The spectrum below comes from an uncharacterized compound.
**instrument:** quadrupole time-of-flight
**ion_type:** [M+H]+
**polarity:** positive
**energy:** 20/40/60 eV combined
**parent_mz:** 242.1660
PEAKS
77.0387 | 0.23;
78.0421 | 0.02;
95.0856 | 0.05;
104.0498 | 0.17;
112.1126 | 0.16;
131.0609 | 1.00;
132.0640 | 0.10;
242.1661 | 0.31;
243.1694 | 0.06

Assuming [M+H]+, what neutral mass results? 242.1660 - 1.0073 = 241.1587 Da.
Candidates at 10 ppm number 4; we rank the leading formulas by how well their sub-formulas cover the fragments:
C15H19N3 +3.4 ppm, 90%
C12H20FN3O -1.3 ppm, 24%
C14H24ClN -4.2 ppm, 12%
C15H19N3 is favoured by the fragmentation data (+3.4 ppm; RDBE 8).
Fragment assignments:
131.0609 C8H7N2+, loss of C7H13N
112.1126 C7H14N+, loss of C8H6N2
95.0856 C7H11+, loss of C8H9N3
77.0387 C6H5+, loss of C9H15N3; phenyl
Fragment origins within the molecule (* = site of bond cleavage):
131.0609 *Cc1n[nH]c2ccccc12
112.1126 *N1CCCC1C1CC1
95.0856 *CCCC(*)C1CC1
Spectrum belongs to 3-[(2-cyclopropylpyrrolidin-1-yl)methyl]-1H-indazole (C15H19N3); structure given as c1ccc2c(CN3CCCC3C3CC3)n[nH]c2c1.
